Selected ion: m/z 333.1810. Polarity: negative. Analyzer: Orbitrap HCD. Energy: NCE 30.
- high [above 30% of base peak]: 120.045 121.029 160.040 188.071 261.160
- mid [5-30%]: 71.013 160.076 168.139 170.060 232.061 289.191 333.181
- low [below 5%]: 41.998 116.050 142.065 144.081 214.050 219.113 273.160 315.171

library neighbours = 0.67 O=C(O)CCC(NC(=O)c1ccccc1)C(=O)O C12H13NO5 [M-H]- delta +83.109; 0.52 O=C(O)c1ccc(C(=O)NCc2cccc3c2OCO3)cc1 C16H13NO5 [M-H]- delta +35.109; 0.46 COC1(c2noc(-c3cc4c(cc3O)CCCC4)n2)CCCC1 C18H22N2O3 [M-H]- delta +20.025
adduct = [M-H]-
candidate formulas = C12H27N6O3P (+0.2 ppm), C18H26N2O4 (-2.9 ppm), C16H25F3N2O2 (+4.4 ppm); 13 CHNOPSFCl formulas within 5 ppm
formula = C18H26N2O4
smiles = O=C(O)CCC(NC(=O)c1ccccc1)C(=O)N(CCC)CCC
name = proglumide
